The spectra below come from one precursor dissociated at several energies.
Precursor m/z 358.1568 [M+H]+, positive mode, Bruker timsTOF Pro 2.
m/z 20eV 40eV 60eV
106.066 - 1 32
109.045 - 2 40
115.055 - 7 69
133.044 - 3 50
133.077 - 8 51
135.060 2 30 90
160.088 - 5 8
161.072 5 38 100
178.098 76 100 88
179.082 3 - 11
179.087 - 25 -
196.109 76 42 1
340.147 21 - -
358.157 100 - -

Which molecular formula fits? C19H20FN3O3. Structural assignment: O=C(O)c1cn[nH]c1C1CCCCN1C(=O)CC=Cc1cccc(F)c1.
